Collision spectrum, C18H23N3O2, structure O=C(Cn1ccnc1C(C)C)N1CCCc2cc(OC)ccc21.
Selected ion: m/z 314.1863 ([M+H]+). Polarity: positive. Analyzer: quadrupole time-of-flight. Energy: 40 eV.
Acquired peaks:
148.0765 100.0, 133.0530 14.2, 176.1079 8.8, 314.1863 8.8, 176.0715 8.8, 173.0841 8.7, 111.0926 4.7, 151.0871 4.1, 117.0577 3.7, 162.0910 3.1, 96.0686 2.6, 161.0842 2.6, 145.0890 2.3
Collision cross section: 178.4
